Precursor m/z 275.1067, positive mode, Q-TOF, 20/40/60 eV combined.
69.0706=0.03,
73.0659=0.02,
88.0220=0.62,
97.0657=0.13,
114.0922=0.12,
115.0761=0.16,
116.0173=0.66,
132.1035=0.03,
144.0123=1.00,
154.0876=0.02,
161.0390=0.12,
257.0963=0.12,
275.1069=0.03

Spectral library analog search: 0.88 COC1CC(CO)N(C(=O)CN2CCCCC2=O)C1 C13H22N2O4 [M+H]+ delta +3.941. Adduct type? [M+H]+. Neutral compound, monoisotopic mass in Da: 274.0987. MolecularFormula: C11H18N2O4S. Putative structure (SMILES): CC(C)(CCC(=O)O)NC(=O)CN1CSCC1=O.
